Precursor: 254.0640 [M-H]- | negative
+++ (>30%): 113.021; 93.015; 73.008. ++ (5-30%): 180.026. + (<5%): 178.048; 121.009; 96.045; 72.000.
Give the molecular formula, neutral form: C12H11F2NO3
Peak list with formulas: 113.021 C6H3F2-, 93.015 C6H2F-, 73.008 C6H-, 72.000 C6-
SMILES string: O=C(O)C1CCCN1C(=O)c1ccc(F)c(F)c1
Which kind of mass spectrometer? Bruker timsTOF Pro 2
Which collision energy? 60 eV
Collision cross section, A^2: 154.1
